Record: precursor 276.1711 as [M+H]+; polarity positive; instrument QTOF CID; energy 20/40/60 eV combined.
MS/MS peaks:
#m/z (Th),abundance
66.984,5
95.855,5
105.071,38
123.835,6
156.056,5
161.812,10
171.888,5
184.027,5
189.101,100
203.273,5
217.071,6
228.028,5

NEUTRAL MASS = 275.1634
CANDIDATE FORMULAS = C15H21N3O2 (+1.6 ppm), C12H22FN3O3 (-2.5 ppm), C8H18FN9O (+7.2 ppm); 8 CHNOPSFCl formulas within 10 ppm
FORMULA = C15H21N3O2
FRAGMENTS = 189.101 C11H13N2O+; 105.071 C8H9+
GROUPS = alcohol, secondary amine, urea, benzene ring
SMILES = O=C(NCC1Cc2ccccc2CN1)N1CC(CO)C1
